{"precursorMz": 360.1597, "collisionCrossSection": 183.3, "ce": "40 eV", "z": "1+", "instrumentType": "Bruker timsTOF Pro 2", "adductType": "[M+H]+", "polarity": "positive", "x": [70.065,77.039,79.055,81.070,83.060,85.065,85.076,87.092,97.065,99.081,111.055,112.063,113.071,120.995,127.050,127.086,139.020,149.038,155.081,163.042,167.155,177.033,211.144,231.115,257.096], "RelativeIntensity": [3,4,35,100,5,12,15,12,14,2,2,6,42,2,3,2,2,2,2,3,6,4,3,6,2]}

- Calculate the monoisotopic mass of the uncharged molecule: 359.1515
- Which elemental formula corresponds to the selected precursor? C15H26N3O5S+
- Peak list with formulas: 113.071 C5H9N2O+; 112.063 C5H8N2O+; 97.065 C6H9O+; 87.092 C4H11N2+; 85.076 C4H9N2+; 85.065 C5H9O+; 81.070 C6H9+; 79.055 C6H7+
- m/z 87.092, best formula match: C4H11N2+
- What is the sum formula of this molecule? C15H25N3O5S
- What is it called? N-cyclopropyl-2-{4-[(oxan-2-yl)methanesulfonyl]piperazin-1-yl}-2-oxoacetamide
- Structure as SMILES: O=C(NC1CC1)C(=O)N1CCN(S(=O)(=O)CC2CCCCO2)CC1
